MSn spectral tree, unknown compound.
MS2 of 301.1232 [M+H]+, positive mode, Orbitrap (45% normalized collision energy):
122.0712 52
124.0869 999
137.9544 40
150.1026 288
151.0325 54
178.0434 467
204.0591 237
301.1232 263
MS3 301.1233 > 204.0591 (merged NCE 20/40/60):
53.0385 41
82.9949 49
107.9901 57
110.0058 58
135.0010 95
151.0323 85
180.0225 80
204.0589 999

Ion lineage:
C14H17N6S+ -(C4H7N3)-> C10H10N3S+
What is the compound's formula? C14H16N6S
Propose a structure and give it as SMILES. Cn1ccnc1N1CCN(c2nc3cnccc3s2)CC1
